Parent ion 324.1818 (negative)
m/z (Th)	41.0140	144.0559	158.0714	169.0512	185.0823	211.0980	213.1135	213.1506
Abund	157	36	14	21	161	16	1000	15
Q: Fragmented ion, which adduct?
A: [M-H]-
Q: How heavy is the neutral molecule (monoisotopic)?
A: 325.1903
Q: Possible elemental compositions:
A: C15H29F2NO2S (+1.1 ppm), C12H28ClN5O3 (+3.1 ppm), C18H23N5O (-3.6 ppm), C10H25ClFN9 (-4.5 ppm), C18H28FNOS (+4.7 ppm); 11 CHNOPSFCl formulas within 5 ppm
Q: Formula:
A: C18H23N5O
Q: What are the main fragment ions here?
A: 213.1135 C12H13N4-, 185.0823 C10H9N4-, 144.0559 C8H6N3-, 41.0140 CHN2-
Q: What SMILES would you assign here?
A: C1CCC(c2nc(-c3ccccc3)n[nH]2)N1C(=O)NC1CCCC1
Q: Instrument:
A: Orbitrap ID-X
Q: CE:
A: NCE 60
